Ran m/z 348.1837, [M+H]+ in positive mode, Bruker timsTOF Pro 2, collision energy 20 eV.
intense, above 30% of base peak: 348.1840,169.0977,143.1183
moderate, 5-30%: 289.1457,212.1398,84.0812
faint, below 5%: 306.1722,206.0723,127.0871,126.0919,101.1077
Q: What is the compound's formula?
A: C17H22FN5O2
Q: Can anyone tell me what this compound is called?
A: N-{2-[(2-cyano-3-fluorophenyl)amino]ethyl}-3-acetamidopiperidine-1-carboxamide
Q: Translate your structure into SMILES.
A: CC(=O)NC1CCCN(C(=O)NCCNc2cccc(F)c2C#N)C1
